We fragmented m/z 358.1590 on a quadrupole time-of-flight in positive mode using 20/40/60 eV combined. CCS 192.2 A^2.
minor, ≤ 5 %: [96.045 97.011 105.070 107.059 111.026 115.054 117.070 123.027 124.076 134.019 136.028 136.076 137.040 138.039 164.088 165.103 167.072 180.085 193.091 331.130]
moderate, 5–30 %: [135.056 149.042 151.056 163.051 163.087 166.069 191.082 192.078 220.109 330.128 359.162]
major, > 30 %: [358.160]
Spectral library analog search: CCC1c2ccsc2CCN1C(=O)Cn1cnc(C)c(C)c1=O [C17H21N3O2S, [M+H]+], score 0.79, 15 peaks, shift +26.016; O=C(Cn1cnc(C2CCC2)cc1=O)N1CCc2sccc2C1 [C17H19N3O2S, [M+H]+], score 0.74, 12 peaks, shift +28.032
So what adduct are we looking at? [M+H]+
Neutral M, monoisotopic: 357.1511
Deduce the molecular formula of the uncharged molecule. C19H23N3O2S
Annotate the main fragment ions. 220.109 C11H14N3O2+; 192.078 C9H10N3O2+; 191.082 C10H11N2O2+; 166.069 C9H12NS+; 151.056 C9H11S+
SMILES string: CCC1c2ccsc2CCN1C(=O)Cn1cnc(C2CCC2)cc1=O
